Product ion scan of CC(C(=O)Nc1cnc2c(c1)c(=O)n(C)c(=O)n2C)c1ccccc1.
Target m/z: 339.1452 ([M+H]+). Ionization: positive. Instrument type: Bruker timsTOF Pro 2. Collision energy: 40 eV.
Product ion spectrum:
# mass/charge	Abundance
105.0702	47.0
122.0717	16.7
123.0550	4.8
150.0667	39.3
176.0463	10.0
206.0794	16.4
207.0881	100.0
208.0717	4.6
233.0671	28.5
254.1283	4.9
282.1235	33.7
339.1454	30.7
